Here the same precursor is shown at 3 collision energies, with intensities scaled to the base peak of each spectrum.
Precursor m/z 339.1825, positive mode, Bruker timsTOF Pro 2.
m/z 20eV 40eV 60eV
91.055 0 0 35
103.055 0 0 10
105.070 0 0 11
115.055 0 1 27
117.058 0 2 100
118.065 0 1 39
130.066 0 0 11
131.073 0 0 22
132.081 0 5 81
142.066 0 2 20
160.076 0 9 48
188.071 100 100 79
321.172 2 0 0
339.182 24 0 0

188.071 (C11H10NO2+) rules the low-energy spectrum, and 117.058 (C8H7N+) rules the high-energy one.
{"adduct": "[M+H]+", "fragments": "188.071 C11H10NO2+, 160.076 C10H10NO+, 142.066 C10H8N+, 132.081 C9H10N+, 131.073 C9H9N+, 130.066 C9H8N+, 118.065 C8H8N+, 117.058 C8H7N+", "formula": "C19H22N4O2", "smiles": "Cc1ccc(NC(=O)c2ccc3c(c2)CCC(=O)N3C)c(N(C)C)n1", "name": "N-[2-(dimethylamino)-6-methylpyridin-3-yl]-1-methyl-2-oxo-1,2,3,4-tetrahydroquinoline-6-carboxamide"}
